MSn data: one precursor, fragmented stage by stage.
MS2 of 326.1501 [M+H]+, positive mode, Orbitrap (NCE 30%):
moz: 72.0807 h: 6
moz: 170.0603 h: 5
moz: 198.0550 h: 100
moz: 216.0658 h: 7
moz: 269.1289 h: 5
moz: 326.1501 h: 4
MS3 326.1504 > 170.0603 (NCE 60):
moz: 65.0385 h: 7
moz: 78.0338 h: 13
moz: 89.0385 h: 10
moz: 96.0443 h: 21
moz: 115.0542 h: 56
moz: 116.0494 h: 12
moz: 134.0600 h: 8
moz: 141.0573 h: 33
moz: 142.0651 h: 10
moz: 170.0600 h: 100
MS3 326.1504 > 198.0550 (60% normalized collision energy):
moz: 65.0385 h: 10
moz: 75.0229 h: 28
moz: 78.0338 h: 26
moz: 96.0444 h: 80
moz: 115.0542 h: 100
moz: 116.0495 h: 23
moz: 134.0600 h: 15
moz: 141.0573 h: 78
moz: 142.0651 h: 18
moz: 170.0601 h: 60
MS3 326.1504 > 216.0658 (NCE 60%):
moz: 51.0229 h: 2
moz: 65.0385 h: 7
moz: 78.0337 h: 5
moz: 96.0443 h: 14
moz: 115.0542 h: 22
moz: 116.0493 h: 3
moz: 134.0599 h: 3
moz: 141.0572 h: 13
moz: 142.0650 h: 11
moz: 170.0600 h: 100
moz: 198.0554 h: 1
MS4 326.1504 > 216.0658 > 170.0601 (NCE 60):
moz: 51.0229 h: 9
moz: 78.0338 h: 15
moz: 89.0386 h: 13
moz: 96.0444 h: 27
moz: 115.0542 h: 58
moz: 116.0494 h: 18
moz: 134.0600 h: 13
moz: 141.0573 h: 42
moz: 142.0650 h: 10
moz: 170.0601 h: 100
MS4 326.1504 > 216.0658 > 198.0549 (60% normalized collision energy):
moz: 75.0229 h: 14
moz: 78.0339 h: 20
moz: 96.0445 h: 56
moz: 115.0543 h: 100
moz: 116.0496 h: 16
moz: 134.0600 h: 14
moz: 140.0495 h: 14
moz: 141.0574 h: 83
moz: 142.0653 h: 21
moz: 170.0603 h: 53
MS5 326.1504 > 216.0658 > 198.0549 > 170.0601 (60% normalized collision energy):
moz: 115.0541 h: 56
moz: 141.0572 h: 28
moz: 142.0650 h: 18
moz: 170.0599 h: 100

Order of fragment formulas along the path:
C18H20N3O3+ -(C7H12N2O2)-> C11H8NO+
C18H20N3O3+ -(C6H12N2O)-> C12H8NO2+
C18H20N3O3+ -(C6H10N2)-> C12H10NO3+ -(CH2O2)-> C11H8NO+
C18H20N3O3+ -(C6H10N2)-> C12H10NO3+ -(H2O)-> C12H8NO2+ -(CO)-> C11H8NO+
Best-fit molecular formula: C18H19N3O3. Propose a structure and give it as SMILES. CC1CN(C(=O)c2cccc(Oc3ccccn3)c2)CC(=O)N1C.
